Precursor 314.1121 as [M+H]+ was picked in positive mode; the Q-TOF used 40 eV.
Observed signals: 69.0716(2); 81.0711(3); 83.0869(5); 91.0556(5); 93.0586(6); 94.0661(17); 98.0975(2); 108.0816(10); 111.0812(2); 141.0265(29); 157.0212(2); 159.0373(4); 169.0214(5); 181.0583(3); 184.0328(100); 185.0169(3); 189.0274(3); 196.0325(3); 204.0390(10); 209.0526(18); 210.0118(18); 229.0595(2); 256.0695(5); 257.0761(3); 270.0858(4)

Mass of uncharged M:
313.1038
Give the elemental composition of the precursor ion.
C14H15F3N3O2+
Molecular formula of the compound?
C14H14F3N3O2
Enter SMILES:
CC(Cc1nc(-c2ccc(C(F)(F)F)[nH]c2=O)no1)C1CC1
Proper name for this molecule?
3-[5-(2-cyclopropylpropyl)-1,2,4-oxadiazol-3-yl]-6-(trifluoromethyl)-1,2-dihydropyridin-2-one
